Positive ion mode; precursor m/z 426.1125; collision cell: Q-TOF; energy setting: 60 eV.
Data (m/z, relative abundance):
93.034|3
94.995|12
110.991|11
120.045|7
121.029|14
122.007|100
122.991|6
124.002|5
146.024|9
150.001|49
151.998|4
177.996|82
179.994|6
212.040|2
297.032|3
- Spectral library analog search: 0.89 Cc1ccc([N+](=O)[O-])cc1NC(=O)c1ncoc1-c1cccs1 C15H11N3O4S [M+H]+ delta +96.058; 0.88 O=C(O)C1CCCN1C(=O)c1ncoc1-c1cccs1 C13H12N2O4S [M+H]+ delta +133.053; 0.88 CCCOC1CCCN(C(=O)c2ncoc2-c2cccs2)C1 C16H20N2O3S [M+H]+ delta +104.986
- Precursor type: [M+H]+
- Give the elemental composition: C21H19N3O5S
- Top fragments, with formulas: 177.996 C8H4NO2S+, 150.001 C7H4NOS+, 122.007 C6H4NS+
- Which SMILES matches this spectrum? C(=O)(O)C1CCN(C(=O)c2ccc(NC(=O)c3ncoc3-c3cccs3)cc2)CC1
